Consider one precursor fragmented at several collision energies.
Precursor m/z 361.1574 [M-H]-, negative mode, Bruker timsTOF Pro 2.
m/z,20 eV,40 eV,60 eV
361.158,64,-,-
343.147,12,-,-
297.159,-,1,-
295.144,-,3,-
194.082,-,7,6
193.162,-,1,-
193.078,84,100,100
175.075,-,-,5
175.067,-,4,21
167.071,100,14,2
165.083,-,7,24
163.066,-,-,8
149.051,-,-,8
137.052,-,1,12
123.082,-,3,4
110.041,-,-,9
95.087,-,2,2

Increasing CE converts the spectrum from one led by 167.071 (C9H11O3-) to one led by 193.078 (C10H10FN2O-).
FORMULA	C19H23FN2O4
SMILES	O=C(CC1(C(=O)O)CCCCC1)Nc1cc(N2CCCC2=O)ccc1F
